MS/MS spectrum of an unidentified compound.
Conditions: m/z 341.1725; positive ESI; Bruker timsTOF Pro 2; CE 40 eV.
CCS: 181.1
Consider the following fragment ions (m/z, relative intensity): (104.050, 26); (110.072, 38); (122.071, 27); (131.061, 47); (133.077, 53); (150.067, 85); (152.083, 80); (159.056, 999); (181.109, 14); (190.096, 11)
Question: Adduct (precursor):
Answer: [M+H]+
Question: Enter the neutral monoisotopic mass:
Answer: 340.1648
Question: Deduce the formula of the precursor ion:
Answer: C17H21N6O2+
Question: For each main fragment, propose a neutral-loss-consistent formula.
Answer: 159.056 C9H7N2O+, 152.083 C7H10N3O+, 150.067 C7H8N3O+
Question: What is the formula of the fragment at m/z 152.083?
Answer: C7H10N3O+
Question: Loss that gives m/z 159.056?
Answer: C8H14N4O
Question: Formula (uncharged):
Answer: C17H20N6O2
Question: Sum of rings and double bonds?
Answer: 11
Question: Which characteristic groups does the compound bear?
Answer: amide, pyridine, imidazole
Question: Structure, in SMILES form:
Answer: Cc1ccc2ncc(C(=O)N(C)CC3OCCC3c3ncn[nH]3)n2c1
Question: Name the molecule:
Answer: N,6-dimethyl-N-{[(2S,3S)-3-(1H-1,2,4-triazol-5-yl)oxolan-2-yl]methyl}imidazo[1,2-a]pyridine-3-carboxamide
